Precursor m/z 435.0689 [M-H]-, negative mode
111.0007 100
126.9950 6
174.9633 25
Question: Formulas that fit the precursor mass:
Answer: C17H22FO8PS (+1.1 ppm), C22H16F4O3S (+1.3 ppm), C19H18ClFN4O3S (-2.4 ppm), C21H19Cl2F5 (-5.1 ppm), C22H22ClFO2S2 (+6.4 ppm); 339 CHNOPSFCl formulas within 10 ppm
Question: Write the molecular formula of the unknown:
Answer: C19H18ClFN4O3S
Question: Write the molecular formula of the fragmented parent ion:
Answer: C19H17ClFN4O3S-
Question: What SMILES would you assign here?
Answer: c1(S(=O)(=O)CCCC(=O)Nc2ncn(Cc3cccc(F)c3)n2)ccc(Cl)cc1
Question: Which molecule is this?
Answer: 4-(4-chlorobenzenesulfonyl)-N-{1-[(3-fluorophenyl)methyl]-1H-1,2,4-triazol-3-yl}butanamide
Question: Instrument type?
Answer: Bruker timsTOF Pro 2
Question: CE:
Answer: 60 eV
Question: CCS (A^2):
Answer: 201.5
